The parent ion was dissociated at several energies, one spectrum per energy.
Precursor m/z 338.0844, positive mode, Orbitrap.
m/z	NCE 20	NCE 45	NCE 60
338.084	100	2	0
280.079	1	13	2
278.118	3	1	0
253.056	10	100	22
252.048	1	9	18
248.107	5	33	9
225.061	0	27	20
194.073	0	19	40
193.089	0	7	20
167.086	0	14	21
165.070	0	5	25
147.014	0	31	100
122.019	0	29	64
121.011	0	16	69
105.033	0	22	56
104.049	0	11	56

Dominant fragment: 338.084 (C19H16NO3S+) at low energy, 147.014 (C8H5NS+) at high energy.
Question: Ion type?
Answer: [M+H]+
Question: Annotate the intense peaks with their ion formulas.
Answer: 280.079 C17H14NOS+; 253.056 C15H11NOS+; 252.048 C15H10NOS+; 225.061 C14H11NS+; 193.089 C14H11N+; 147.014 C8H5NS+
Question: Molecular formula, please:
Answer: C19H15NO3S
Question: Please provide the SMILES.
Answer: O=C1OCCC1Sc1nc(-c2ccccc2)c(-c2ccccc2)o1
